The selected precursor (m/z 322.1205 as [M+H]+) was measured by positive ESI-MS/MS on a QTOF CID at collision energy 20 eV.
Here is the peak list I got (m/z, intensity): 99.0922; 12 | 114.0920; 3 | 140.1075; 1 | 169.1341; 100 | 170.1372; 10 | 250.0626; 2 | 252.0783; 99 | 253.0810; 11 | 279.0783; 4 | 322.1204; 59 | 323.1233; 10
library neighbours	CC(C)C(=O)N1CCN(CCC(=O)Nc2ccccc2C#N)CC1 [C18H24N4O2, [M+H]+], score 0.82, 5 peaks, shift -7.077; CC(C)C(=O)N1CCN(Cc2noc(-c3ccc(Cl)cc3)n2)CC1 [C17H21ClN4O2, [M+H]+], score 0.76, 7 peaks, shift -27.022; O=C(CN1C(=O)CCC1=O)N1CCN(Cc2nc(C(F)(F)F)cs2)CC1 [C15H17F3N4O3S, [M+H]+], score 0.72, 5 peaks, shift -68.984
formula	C13H18F3N3OS
fragments	279.0783 C11H14F3N2OS+, 252.0783 C9H13F3N3S+, 169.1341 C9H17N2O+, 99.0922 C5H11N2+
name	2-methyl-1-(4-{[4-(trifluoromethyl)-1,3-thiazol-2-yl]methyl}piperazin-1-yl)propan-1-one
smiles	C1CN(C(=O)C(C)C)CCN1Cc1nc(C(F)(F)F)cs1
